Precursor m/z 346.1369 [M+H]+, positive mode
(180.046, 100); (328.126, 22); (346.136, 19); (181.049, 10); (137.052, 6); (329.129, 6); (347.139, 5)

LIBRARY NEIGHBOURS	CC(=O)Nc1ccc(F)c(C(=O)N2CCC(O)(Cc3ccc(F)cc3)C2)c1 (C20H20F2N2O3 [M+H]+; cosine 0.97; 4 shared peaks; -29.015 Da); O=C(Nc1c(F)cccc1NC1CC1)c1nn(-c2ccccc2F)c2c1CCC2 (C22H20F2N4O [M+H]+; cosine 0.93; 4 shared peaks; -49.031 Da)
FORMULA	C18H17F2N3O2
PRECURSOR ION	C18H18F2N3O2+
GROUPS	amide, aniline nitrogen, benzene ring, aryl fluoride
SMILES	CC(=O)Nc1ccc(F)c(C(=O)Nc2ccc(F)cc2NC2CC2)c1
NAME	N-[2-(cyclopropylamino)-4-fluorophenyl]-5-acetamido-2-fluorobenzamide
INSTRUMENT	Bruker timsTOF Pro 2
COLLISION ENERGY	20 eV
CCS	180.8
